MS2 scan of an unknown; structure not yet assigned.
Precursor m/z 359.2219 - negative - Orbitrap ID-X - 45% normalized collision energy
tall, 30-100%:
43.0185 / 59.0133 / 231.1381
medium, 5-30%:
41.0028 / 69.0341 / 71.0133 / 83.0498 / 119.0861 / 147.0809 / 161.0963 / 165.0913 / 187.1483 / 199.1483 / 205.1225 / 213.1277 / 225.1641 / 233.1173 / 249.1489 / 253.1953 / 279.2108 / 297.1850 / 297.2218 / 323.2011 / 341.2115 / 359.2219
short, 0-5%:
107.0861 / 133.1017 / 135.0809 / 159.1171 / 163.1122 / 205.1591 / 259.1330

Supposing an [M-H]- ion, M works out to 359.2219 + 1.0073 = 360.2292 Da.
Tolerance 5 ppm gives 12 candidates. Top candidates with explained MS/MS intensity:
C16H33N4O3P +0.4 ppm, 60%
C12H30F2N6O4 -1.3 ppm, 72%
C15H29FN6O3 +1.8 ppm, 61%
C22H32O4 -2.5 ppm, 98%
C15H32N6O2S -4.4 ppm, 70%
The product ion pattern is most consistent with C22H32O4 (mass error -2.5 ppm, RDBE 7).
Here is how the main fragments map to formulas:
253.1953 C19H25-, loss of C3H6O4
249.1489 C15H21O3-, loss of C7H10O
231.1381 C15H19O2-, loss of C7H12O2
213.1277 C15H17O-, loss of C7H14O3
59.0133 C2H3O2-, loss of C20H28O2; acetate or sugar cross-ring ion
43.0185 C2H3O-, loss of C20H28O3
41.0028 C2HO-, loss of C20H30O3
Assign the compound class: Eicosanoids
It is Iloprost, C22H32O4; SMILES string CC#CCC(C)C(O)C=CC1C(O)CC2CC(=CCCCC(=O)O)CC21.
